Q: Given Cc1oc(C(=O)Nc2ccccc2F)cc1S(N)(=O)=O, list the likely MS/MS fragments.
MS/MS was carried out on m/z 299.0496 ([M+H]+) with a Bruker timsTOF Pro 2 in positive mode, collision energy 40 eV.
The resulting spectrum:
# > 30 %
123.0086, 170.9757, 188.0019
# 5–30 %
79.0184, 110.0407, 138.0366, 144.9964, 189.9994
# ≤ 5 %
83.0300, 90.0338, 97.0297, 107.0135
Ion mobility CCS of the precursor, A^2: 167.3
